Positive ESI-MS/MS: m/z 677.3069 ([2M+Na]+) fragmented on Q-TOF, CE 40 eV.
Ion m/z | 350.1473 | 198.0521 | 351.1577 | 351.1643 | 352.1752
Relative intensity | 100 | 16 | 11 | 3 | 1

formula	C18H21N3O3
groups	amide, methoxy, pyridine
smiles	CCN(C(=O)c1cc2c([nH]c1=O)CCCC2)c1ccc(OC)nc1
name	N-ethyl-N-(6-methoxypyridin-3-yl)-2-oxo-1,2,5,6,7,8-hexahydroquinoline-3-carboxamide
